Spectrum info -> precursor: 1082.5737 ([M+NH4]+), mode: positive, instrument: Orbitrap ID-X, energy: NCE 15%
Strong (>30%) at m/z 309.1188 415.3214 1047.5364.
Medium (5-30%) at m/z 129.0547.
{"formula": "C51H84O23", "fragments": "1047.5364 C51H83O22+, 129.0547 C6H9O3+", "class": "Steroids and steroid derivatives / Steroidal glycosides", "np_class": "Terpenoids > Steroids > Furostane steroids", "name": "Protodeltonin", "smiles": "CC(CCC1(O)OC2CC3C4CC=C5CC(OC6OC(CO)C(OC7OC(CO)C(O)C(O)C7O)C(O)C6OC6OC(C)C(O)C(O)C6O)CCC5(C)C4CCC3(C)C2C1C)COC1OC(CO)C(O)C(O)C1O", "reported_from": "Balanites aegyptiaca, Trigonella foenum-graecum, Dioscorea sinoparviflora, Dioscorea saxatilis, among others"}
